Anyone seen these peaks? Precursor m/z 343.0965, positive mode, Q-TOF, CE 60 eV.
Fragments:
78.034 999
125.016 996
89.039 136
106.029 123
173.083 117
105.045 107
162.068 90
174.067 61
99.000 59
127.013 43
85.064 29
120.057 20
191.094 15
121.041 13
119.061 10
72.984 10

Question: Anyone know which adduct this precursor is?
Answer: [M+H]+
Question: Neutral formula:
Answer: C17H15ClN4O2
Question: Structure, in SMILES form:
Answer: O=C(Cc1ccccc1Cl)NCCc1noc(-c2ccccn2)n1
Question: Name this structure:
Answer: 2-(2-chlorophenyl)-N-{2-[5-(pyridin-2-yl)-1,2,4-oxadiazol-3-yl]ethyl}acetamide
